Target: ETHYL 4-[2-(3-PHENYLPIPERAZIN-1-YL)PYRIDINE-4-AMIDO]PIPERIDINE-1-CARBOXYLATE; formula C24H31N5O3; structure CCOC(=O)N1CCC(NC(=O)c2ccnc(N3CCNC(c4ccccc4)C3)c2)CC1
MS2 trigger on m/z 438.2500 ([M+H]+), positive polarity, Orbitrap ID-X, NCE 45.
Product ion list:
146.0963   5
147.0551   3
164.0818   12
247.1553   71
273.1344   3
291.1453   12
319.1763   100
349.2017   5
366.2281   10
395.2077   4
421.2227   5
438.2492   14
